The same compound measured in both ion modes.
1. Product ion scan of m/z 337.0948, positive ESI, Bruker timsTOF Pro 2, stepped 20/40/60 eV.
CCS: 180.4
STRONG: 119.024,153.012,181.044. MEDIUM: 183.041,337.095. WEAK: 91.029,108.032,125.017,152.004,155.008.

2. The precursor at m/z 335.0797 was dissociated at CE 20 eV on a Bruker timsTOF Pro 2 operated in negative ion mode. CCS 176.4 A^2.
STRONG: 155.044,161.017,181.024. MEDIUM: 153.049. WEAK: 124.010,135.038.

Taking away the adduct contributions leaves 336.0875 from 337.0948 as [M+H]+, 336.0870 from 335.0797 as [M-H]-.
{"formula": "C12H15F3N4O2S", "fragments": "from the [M-H]- precursor, 181.024 C5H4F3N2O2-; 161.017 C8H5N2S-; 155.044 C4H6F3N2O-; 153.049 C7H9N2S-", "smiles": "CCSc1ccc(NC(=O)NCC(=O)NCC(F)(F)F)cn1"}
